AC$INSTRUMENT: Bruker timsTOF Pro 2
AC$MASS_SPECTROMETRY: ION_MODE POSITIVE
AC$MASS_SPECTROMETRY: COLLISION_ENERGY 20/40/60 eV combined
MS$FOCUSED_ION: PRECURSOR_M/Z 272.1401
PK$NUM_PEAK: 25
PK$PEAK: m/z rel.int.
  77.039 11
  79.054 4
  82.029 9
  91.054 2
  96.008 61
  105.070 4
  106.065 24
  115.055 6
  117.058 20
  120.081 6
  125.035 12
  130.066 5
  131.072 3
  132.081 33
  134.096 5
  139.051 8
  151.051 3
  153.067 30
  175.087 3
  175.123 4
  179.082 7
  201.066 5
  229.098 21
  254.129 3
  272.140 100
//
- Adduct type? [M+H]+
- What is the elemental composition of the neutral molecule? C15H17N3O2
- Molecule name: 1-(1,2-oxazole-3-carbonyl)-4-phenyl-1,4-diazepane
- Any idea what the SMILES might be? O=C(c1ccon1)N1CCCN(c2ccccc2)CC1
